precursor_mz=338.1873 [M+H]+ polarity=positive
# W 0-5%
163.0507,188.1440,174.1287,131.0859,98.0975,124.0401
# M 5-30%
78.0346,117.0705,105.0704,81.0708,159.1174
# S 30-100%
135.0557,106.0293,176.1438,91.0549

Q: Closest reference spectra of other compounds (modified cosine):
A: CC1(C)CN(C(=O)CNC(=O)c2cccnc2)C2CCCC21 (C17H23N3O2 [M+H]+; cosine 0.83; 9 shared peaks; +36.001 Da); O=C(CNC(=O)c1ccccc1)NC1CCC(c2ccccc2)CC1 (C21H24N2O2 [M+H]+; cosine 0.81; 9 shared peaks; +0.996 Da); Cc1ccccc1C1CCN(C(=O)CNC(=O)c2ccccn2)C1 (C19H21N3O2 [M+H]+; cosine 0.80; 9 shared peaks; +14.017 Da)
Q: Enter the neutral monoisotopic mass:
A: 337.1790
Q: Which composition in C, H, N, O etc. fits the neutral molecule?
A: C20H23N3O2
Q: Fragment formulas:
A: 176.1438 C12H18N+; 135.0557 C7H7N2O+; 106.0293 C6H4NO+; 91.0549 C7H7+; 78.0346 C5H4N+
Q: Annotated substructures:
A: amide, benzene ring, pyridine, piperidine
Q: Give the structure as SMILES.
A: CC1(c2ccccc2)CCCN(C(=O)CNC(=O)c2ccccn2)C1
Q: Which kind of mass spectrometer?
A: Bruker timsTOF Pro 2
Q: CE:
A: 40 eV
Q: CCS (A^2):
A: 177.2
